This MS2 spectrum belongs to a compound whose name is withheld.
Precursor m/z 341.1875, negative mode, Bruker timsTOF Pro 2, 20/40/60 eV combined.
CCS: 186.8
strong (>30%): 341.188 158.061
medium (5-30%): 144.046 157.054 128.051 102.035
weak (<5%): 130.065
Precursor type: [M-H]-
Assigned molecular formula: C20H26N2O3
Structure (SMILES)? CC(C)(C)C1OCCC1CNC(=O)Cn1ccc(=O)c2ccccc21
